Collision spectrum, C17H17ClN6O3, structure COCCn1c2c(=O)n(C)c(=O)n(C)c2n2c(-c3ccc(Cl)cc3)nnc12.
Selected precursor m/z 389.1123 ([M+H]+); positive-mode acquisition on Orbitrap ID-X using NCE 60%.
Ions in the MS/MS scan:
abundant: 125.0708 109.0508 152.0453 194.0672 135.0665 220.0830 84.0442 108.0555 163.0614 45.0334 81.0445 167.0928
less abundant: 193.0720 95.0602 222.0986 109.0397
